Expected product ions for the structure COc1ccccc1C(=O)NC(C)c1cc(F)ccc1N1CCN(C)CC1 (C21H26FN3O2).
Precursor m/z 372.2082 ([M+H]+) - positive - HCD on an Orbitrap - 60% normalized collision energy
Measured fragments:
42.0337 = 16 "C2H4N+"
70.0648 = 100 "C4H8N+"
135.0436 = 92 "C8H7O2+"
136.0553 = 13 "C8H7FN+"
150.0705 = 16 "C9H9FN+"
163.0791 = 15 "C10H10FN+"
178.1019 = 31 "C11H13FN+"
206.1208 = 14 "C12H15FN2+"
